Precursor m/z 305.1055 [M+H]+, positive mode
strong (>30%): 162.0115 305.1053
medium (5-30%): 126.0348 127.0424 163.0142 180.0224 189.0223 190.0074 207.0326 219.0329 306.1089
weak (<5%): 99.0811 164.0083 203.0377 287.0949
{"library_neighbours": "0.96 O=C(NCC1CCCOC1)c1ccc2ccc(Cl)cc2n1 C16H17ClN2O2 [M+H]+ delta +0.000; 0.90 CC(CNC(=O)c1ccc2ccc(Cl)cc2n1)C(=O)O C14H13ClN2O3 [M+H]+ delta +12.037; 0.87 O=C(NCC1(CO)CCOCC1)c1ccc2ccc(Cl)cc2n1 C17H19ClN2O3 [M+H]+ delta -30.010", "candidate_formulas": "C16H17ClN2O2 (+1.2 ppm), C10H17F4N2O2P (+6.1 ppm), C19H13FN2O (-9.8 ppm); 55 CHNOPSFCl formulas within 10 ppm", "formula": "C16H17ClN2O2", "fragments": "219.0329 C11H8ClN2O+, 162.0115 C9H5ClN+, 127.0424 C9H5N+", "smiles": "CC1(CNC(=O)c2ccc3ccc(Cl)cc3n2)CCOC1", "instrument": "Bruker timsTOF Pro 2", "collision_energy": "stepped 20/40/60 eV", "ccs": "171.6"}
